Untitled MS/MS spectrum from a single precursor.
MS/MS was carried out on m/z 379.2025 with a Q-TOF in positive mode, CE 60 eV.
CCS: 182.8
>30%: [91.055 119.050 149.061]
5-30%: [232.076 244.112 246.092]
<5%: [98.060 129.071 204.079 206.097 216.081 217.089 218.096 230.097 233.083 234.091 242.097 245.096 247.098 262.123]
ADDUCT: [M+H]+
NEUTRAL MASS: 378.1943
PRECURSOR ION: C23H27N2O3+
FRAGMENTS: 149.061 C9H9O2+, 119.050 C8H7O+, 91.055 C7H7+
DIAGNOSTIC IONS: 91.055 = benzyl/tropylium
FORMULA: C23H26N2O3
RDBE: 12
GROUPS: amide; lactam; methoxy; benzene ring
SMILES: COCc1ccccc1C(=O)N1CC(CCN2CCCC2=O)c2ccccc21
NAME: 1-(2-{1-[2-(methoxymethyl)benzoyl]-2,3-dihydro-1H-indol-3-yl}ethyl)pyrrolidin-2-one
